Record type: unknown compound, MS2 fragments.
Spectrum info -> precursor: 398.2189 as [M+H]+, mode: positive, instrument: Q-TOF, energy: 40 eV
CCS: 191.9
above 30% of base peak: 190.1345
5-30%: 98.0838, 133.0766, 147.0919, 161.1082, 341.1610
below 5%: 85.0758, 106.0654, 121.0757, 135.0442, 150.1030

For [M+H]+ the neutral molecule weighs 398.2189 - 1.0073 = 397.2116.
Of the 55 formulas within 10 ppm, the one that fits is C21H27N5O3 (+0.6 ppm, RDBE 11).
Main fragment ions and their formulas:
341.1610 C18H21N4O3+, loss of C3H7N
190.1345 C11H16N3+, loss of C10H12N2O3
161.1082 C10H13N2+, loss of C11H15N3O3
150.1030 C8H12N3+, loss of C13H16N2O3
147.0919 C9H11N2+, loss of C12H17N3O3
135.0442 C8H7O2+, loss of C13H21N5O; methylenedioxybenzyl or methoxybenzoyl
133.0766 C8H9N2+, loss of C13H19N3O3
106.0654 C7H8N+, loss of C14H20N4O3
98.0838 C5H10N2+, loss of C16H18N3O3
Substructure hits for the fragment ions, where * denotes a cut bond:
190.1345 *Cc1ccc(N2CCN(C)CC2)nc1
135.0442 *C(=O)c1cccc(OC)c1
98.0838 *N1CCN(C)CC1
The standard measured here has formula C21H27N5O3 and structure O(C)c1cccc(C(=O)NCC(=O)NCc2ccc(N3CCN(C)CC3)nc2)c1.
